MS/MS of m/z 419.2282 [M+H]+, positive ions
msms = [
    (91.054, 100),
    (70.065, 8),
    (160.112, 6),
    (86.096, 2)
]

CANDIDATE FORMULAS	C14H33ClF2N8S (+0.9 ppm), C16H30F4N4O4 (+1.4 ppm), C21H30N4O5 (-1.7 ppm), C27H28F2N2 (-2.7 ppm), C21H35FO5S (+4.8 ppm); 50 CHNOPSFCl formulas within 5 ppm
FORMULA	C21H30N4O5
PRECURSOR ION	C21H31N4O5+
FRAGMENTS	160.112 C11H14N+, 91.054 C7H7+, 70.065 C4H8N+
GROUPS	amide; carbamate; benzene ring; pyrrolidine
SMILES	CC(C)CC(NC(=O)C1CCCN1C(=O)OCc1ccccc1)C(=O)NCC(N)=O
NAME	Z-Pro-leu-gly-NH2
INSTRUMENT	Orbitrap ID-X
COLLISION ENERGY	NCE 60%
